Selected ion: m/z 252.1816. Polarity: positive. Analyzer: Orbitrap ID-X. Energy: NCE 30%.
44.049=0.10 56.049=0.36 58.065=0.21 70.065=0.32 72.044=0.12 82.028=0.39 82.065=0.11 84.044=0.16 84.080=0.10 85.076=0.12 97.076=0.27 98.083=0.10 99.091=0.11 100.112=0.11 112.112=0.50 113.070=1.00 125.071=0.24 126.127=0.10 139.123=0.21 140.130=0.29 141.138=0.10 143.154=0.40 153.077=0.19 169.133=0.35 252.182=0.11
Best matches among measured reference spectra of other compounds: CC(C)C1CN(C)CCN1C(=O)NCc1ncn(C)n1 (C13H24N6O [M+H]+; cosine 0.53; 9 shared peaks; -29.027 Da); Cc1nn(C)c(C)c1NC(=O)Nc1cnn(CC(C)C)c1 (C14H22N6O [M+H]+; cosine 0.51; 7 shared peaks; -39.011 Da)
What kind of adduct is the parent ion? [M+H]+
Possible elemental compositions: C12H21N5O (-1.1 ppm), C11H25NO5 (+4.2 ppm)
Formula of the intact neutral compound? C12H21N5O
Exercise: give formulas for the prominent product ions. 143.154 C8H19N2+; 113.070 C5H9N2O+; 112.112 C7H14N+; 82.028 C4H4NO+; 56.049 C3H6N+
Output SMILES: CC(C)C1CN(C)CCN1C(=O)c1cnnn1C
